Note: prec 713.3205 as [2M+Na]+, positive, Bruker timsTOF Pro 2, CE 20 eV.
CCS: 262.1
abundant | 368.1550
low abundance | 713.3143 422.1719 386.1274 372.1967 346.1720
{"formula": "C19H21F2N3O"}
